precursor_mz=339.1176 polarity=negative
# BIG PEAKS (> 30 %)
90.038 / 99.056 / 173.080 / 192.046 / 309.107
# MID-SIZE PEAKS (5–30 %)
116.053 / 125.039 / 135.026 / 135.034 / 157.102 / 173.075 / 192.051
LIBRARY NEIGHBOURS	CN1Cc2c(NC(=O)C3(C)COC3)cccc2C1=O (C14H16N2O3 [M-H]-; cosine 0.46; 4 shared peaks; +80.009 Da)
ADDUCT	[M-H]-
NEUTRAL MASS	340.1257
FORMULA	C16H21FN2O3S
GROUPS	amide, alcohol, thioether, benzene ring, aryl fluoride
SMILES	O=C(Cc1ccc(F)cc1)NC(CO)C(=O)N1CCCSCC1
NAME	2-(4-fluorophenyl)-N-[(2S)-3-hydroxy-1-oxo-1-(1,4-thiazepan-4-yl)propan-2-yl]acetamide
INSTRUMENT	Bruker timsTOF Pro 2
COLLISION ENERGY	stepped 20/40/60 eV
CCS	184.6
